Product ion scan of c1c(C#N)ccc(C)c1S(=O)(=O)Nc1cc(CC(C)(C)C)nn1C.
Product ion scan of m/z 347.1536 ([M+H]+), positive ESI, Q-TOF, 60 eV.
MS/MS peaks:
82.053 3
83.061 11
93.045 3
96.057 3
109.064 17
110.072 100
166.134 57
Ion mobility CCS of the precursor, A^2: 182.9
